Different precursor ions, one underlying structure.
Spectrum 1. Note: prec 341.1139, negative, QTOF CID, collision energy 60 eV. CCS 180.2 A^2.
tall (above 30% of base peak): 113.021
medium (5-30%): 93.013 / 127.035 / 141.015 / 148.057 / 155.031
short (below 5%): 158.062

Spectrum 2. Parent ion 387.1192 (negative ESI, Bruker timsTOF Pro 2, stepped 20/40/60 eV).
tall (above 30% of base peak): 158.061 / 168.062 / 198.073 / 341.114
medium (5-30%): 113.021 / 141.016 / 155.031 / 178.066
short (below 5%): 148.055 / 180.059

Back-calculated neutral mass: 342.1212 from 341.1139 as [M-H]-; 342.1210 from 387.1192 as [M+HCOO]-.
FORMULA: C16H20F2N2O2S
FRAGMENTS: from the [M+HCOO]- precursor, 341.114 C16H19F2N2O2S-; 198.073 C10H10F2NO-; 168.062 C9H8F2N-; 158.061 C10H8NO-; 155.031 C8H5F2O-
SMILES: O=C(NC1CCSCC1)N1CCOC(c2ccc(F)c(F)c2)C1
